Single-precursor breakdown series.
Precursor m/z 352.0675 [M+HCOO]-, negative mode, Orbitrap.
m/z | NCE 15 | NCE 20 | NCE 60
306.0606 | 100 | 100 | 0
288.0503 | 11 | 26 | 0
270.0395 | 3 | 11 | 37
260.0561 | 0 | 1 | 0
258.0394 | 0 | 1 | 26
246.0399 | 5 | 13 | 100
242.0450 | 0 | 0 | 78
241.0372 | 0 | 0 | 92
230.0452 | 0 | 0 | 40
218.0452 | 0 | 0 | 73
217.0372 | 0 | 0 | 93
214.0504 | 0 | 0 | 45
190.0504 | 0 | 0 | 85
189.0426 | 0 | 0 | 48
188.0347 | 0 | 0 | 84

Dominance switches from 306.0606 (C14H12NO7-) to 246.0399 (C12H8NO5-) across the collision energy range.
FORMULA	C14H13NO7
CLASS	Quinolines and derivatives / Benzoquinolines
SMILES	O=C1NC2C(=CC(O)C(O)C2O)c2cc3c(c(O)c21)OCO3
NAME	Narciclasine
MAIN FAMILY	Amaryllidaceae
